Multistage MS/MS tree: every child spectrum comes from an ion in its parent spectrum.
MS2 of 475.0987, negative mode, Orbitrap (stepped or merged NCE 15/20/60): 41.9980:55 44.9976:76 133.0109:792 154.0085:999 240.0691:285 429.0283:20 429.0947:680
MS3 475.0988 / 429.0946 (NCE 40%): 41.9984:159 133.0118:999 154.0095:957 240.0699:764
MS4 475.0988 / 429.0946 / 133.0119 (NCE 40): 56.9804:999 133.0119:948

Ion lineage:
C22H23N2O6S2-, minus CH2O2 gives C21H21N2O4S2-, minus C13H16N2O4S gives C8H5S-
Which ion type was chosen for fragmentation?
[M+HCOO]-
Molecular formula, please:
C21H22N2O4S2
Translate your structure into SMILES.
O=C(NCCc1ccc(S(=O)(=O)N2CCOCC2)cc1)c1cc2ccccc2s1
Name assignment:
N-{2-[4-(morpholin-4-ylsulfonyl)phenyl]ethyl}-1-benzothiophene-2-carboxamide
